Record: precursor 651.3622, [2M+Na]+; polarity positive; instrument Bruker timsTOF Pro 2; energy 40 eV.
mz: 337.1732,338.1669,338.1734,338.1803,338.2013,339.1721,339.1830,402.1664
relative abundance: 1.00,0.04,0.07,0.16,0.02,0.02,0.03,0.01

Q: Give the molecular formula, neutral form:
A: C16H22N6O
Q: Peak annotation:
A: 337.1732 C16H22N6NaO+
